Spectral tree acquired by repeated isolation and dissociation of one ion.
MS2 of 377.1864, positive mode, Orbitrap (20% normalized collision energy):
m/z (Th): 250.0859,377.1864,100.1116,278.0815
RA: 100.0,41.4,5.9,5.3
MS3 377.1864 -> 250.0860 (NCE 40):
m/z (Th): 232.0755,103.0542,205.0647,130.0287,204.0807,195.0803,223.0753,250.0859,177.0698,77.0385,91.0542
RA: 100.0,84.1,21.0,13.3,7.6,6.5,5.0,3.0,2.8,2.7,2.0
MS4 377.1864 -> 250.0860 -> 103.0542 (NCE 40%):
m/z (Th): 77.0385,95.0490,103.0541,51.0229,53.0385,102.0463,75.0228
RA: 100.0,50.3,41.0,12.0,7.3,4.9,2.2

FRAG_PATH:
C23H25N2O3+ -(C7H13NO)-> C16H12NO2+ -(C8H5NO2)-> C8H7+
{"adduct": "[M+H]+", "formula": "C23H24N2O3", "smiles": "O=C(NC1CCCCC1)C(Cc1ccccc1)N1C(=O)c2ccccc2C1=O"}
